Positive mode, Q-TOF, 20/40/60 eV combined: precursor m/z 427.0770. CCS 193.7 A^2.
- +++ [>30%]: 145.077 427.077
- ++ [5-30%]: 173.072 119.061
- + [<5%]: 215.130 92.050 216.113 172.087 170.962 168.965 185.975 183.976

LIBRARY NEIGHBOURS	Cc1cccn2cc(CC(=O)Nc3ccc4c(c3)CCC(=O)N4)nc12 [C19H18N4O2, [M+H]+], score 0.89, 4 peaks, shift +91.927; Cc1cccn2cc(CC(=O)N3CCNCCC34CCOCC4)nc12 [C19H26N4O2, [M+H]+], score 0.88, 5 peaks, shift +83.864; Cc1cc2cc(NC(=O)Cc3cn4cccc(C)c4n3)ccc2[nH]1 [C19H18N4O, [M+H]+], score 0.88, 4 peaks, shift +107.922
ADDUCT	[M+H]+
NEUTRAL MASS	426.0691
FORMULA	C20H19BrN4O2
PRECURSOR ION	C20H20BrN4O2+
RDBE	13
SMILES	Cc1cccn2cc(CC(=O)N3CCNC(=O)C3c3ccc(Br)cc3)nc12
